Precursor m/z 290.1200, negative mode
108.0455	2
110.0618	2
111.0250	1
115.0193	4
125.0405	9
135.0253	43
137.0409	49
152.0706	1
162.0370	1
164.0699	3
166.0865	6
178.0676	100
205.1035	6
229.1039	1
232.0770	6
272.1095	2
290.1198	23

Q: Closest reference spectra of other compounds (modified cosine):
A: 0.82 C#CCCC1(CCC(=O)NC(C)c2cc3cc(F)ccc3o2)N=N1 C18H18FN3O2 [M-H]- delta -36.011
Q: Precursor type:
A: [M-H]-
Q: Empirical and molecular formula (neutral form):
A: C16H18FNO3
Q: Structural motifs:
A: amide; alcohol; benzene ring; furan; aryl fluoride
Q: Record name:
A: N-[1-(5-fluoro-1-benzofuran-2-yl)ethyl]-3-hydroxy-3-methylcyclobutane-1-carboxamide
Q: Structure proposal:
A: CC(NC(=O)C1CC(C)(O)C1)c1cc2cc(F)ccc2o1
Q: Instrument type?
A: Bruker timsTOF Pro 2
Q: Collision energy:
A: 20/40/60 eV combined
Q: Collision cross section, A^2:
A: 171.7
